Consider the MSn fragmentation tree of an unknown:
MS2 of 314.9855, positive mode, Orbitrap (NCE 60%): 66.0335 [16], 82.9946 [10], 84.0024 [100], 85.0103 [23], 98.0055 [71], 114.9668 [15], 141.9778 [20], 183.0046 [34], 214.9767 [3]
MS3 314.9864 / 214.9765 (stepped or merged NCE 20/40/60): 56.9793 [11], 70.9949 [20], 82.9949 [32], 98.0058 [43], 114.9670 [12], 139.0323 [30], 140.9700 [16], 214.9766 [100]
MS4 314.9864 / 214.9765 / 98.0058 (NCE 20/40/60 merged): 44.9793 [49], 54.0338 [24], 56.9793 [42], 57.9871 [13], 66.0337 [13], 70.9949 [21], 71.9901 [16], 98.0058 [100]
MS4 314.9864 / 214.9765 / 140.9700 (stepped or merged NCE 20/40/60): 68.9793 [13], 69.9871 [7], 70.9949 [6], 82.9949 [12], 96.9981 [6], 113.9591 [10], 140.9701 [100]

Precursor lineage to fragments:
C10H11N4S4+, minus C3H4N2S gives C7H7N2S3+
- What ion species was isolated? [M+H]+
- Determine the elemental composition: C10H10N4S4
- Deduced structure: Cc1nnc(SCC#CCSc2nnc(C)s2)s1
